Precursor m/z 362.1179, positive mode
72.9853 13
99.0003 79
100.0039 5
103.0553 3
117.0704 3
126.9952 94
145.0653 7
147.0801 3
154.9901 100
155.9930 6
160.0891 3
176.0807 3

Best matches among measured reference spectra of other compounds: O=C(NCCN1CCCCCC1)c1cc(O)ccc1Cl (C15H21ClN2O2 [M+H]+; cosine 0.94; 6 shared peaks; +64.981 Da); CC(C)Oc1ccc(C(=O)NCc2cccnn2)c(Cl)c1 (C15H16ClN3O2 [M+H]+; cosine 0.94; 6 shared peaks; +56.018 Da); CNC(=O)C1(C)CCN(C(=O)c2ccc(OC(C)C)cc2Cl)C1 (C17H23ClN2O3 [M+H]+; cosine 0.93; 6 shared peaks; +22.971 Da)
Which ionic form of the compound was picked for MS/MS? [M+H]+
Calculate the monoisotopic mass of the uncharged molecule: 361.1081
Elemental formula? C19H20ClNO4
Can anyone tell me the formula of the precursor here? C19H21ClNO4+
SMILES: Oc1ccc(Cl)c(C(=O)N2CCc3cc(OC)c(OC)cc3CC2)c1
Compound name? 4-chloro-3-(7,8-dimethoxy-2,3,4,5-tetrahydro-1H-3-benzazepine-3-carbonyl)phenol
Which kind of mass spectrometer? Bruker timsTOF Pro 2
Energy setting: 60 eV
Collision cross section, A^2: 177.9
